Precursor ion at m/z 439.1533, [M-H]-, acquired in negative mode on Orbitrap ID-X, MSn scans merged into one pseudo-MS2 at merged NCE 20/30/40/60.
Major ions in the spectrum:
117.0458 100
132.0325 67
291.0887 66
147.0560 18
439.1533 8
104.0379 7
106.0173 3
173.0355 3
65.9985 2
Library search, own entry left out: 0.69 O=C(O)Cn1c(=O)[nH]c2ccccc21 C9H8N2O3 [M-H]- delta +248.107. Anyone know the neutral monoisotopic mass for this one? 440.1597. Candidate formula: C24H20N6O3. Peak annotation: 291.0887 C16H11N4O2-; 173.0355 C9H5N2O2-; 147.0560 C8H7N2O-; 117.0458 C7H5N2-; 104.0379 C6H4N2-. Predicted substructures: amide, methoxy, benzene ring, pyridine, imidazole, pyrazole. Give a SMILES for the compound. COc1ccn2c(C(=O)Nc3ccc(NC(=O)c4cc5ccccn5n4)cc3C)cnc2c1.
